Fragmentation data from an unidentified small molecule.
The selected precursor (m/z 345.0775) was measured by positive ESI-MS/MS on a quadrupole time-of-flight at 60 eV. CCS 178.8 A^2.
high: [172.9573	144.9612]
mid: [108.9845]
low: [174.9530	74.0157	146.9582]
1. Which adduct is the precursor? [M+H]+
2. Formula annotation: C15H18Cl2N2O3
3. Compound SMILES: N1(C(=O)c2c(Cl)cccc2Cl)CCC(N(C)CC(=O)O)CC1
